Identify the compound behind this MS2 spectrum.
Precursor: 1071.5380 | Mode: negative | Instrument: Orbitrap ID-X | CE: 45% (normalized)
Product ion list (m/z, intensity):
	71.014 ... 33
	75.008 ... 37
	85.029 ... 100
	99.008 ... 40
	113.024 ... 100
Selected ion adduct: [M-H]-. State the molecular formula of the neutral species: C53H84O22. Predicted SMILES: CC1OC(OC2C(O)COC(OC3C(OC4CCC5(C)C(CCC6(C)C5CC=C5C7CC(C)(C)CCC7(C(=O)OC7OC(CO)C(O)C(O)C7O)CCC56C)C4(C)C)OC(C(=O)O)C(O)C3O)C2O)C(O)C(O)C1O.
